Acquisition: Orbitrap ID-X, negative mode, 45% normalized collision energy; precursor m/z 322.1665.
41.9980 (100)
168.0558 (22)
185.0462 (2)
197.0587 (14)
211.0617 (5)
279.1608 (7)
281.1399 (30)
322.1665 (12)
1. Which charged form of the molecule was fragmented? [M-H]-
2. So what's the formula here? C18H21N5O
3. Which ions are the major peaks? 281.1399 C16H17N4O-; 211.0617 C11H7N4O-; 168.0558 C10H6N3-
4. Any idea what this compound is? N-(CYCLOHEXYLMETHYL)-4-(5-METHYL-1,3,4-OXADIAZOL-2-YL)PHTHALAZIN-1-AMINE
5. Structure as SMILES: Cc1nnc(-c2nnc(NCC3CCCCC3)c3ccccc23)o1
